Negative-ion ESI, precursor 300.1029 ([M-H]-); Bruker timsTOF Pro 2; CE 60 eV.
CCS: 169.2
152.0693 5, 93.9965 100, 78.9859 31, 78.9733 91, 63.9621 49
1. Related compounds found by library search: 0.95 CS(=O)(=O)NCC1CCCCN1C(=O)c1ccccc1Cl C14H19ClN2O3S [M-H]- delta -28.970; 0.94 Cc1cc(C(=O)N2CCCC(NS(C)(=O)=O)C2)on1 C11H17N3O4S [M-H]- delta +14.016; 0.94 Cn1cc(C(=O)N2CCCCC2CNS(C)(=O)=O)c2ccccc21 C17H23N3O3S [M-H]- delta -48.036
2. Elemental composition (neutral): C12H19N3O4S
3. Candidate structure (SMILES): Cc1cc(C(=O)N2CCCCC2CNS(C)(=O)=O)on1
